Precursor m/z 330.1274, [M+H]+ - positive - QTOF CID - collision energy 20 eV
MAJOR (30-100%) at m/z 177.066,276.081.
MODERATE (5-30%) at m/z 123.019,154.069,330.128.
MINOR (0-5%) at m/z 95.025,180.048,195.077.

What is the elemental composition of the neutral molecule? C17H19N3O2S
SMILES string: CSc1cccc(N(C)C(=O)c2cnc(OCC3CC3)cn2)c1
